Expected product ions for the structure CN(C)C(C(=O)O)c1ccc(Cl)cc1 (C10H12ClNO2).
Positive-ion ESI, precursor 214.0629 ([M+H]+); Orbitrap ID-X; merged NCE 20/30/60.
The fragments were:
faint | 44.0493 / 51.0227 / 134.0360
moderate | 46.0649 / 53.0383 / 77.0382 / 168.0573
intense | 95.0488 / 113.0149 / 141.0099 / 169.0048 / 214.0620
